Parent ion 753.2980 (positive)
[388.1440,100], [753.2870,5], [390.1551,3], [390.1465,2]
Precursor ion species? [2M+Na]+. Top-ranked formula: C21H20FN3O2. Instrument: Bruker timsTOF Pro 2. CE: 20 eV. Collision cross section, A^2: 261.8.
